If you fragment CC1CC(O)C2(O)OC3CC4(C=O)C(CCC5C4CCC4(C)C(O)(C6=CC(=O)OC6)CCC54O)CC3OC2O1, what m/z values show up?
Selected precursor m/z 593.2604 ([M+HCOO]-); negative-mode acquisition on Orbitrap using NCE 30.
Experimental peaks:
97.0293:3(C5H5O2-)  127.0399:33(C6H7O3-)
143.0349:17(C6H7O4-)  284.0313:49
285.0387:9  293.0444:6
413.0865:6  419.2056:22(C23H31O7-)
529.2432:6(C29H37O9-)  547.2533:100(C29H39O10-)
